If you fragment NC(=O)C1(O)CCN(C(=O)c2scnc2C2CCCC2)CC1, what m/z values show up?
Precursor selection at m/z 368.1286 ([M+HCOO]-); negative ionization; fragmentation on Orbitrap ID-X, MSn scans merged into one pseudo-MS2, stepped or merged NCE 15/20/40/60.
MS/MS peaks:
Peak: 322.1229 / 999 = C15H20N3O3S-
Peak: 41.9983 / 542 = CNO-
Peak: 125.0431 / 389
Peak: 195.0598 / 308 = C9H11N2OS-
Peak: 44.9978 / 222
Peak: 152.0539 / 137 = C8H10NS-
Peak: 277.1015 / 42 = C14H17N2O2S-
Peak: 185.0301 / 37
Peak: 286.1019 / 29 = C15H16N3OS-
Peak: 57.9755 / 26
Peak: 69.0345 / 25 = C4H5O-
Peak: 128.0088 / 25
